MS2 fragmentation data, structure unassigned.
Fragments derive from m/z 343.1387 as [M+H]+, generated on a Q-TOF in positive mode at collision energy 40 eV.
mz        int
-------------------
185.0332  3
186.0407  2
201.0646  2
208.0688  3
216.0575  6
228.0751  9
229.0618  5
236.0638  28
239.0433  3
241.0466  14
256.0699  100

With [M+H]+ as the ion type, we get M = 343.1387 - 1.0073 = 342.1314.
Accurate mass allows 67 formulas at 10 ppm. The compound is C15H17F3N4O2 (+3.1 ppm, 8 rings plus double bonds).
Interpretation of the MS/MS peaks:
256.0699 C11H9F3N3O+, loss of C4H9NO
228.0751 C10H9F3N3+, loss of C5H9NO2
185.0332 C8H4F3N2+, loss of C7H14N2O2
Suggested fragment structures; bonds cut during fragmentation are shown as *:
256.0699 *C(C)NC(=O)c1ccc2nc(C(F)(F)F)cn2c1
185.0332 *c1ccc2nc(C(F)(F)F)cn2c1
Our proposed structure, CC(C)NC(=O)C(C)NC(=O)c1ccc2nc(C(F)(F)F)cn2c1, matches the formula C15H17F3N4O2.
